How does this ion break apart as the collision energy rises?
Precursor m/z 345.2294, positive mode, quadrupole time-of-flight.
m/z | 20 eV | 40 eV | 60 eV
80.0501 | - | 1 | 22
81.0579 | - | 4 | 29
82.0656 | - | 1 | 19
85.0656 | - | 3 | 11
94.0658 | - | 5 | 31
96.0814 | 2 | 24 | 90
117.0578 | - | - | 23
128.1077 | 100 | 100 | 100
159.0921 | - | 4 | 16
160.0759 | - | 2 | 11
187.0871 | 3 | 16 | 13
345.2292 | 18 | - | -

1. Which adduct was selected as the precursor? [M+H]+
2. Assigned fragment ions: 187.0871 C11H11N2O+; 159.0921 C10H11N2+; 128.1077 C7H14NO+; 96.0814 C6H10N+; 94.0658 C6H8N+; 85.0656 C5H9O+; 82.0656 C5H8N+; 81.0579 C5H7N+
3. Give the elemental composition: C19H28N4O2
4. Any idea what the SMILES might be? COc1ccccc1-n1nccc1CN(C)CC1CC(OC)CN1C
